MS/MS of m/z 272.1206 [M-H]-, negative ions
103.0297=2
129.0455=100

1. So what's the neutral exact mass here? 273.1277
2. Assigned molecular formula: C15H16FN3O
3. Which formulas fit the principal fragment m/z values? 129.0455 C8H5N2-
4. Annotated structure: O=C(NCCC1(F)CCC1)c1ccnc2ccncc12
5. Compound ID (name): N-[2-(1-fluorocyclobutyl)ethyl]-1,6-naphthyridine-4-carboxamide
6. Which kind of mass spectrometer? Bruker timsTOF Pro 2
7. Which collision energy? 40 eV
8. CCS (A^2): 175.9
